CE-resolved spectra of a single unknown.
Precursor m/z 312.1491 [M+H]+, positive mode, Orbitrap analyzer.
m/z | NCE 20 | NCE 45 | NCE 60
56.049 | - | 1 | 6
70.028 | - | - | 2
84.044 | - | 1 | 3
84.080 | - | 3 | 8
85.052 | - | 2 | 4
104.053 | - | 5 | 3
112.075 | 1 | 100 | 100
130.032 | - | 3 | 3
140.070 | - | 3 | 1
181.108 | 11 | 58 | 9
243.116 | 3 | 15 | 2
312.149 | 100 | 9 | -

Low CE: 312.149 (C13H22N5O2S+) most intense. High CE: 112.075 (C6H10NO+) most intense.
Fragment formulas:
243.116 C11H19N2O2S+, 181.108 C8H13N4O+, 112.075 C6H10NO+
Neutral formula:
C13H21N5O2S
Annotated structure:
O=C(C1CN(CCn2nccn2)CCO1)N1CCSCC1
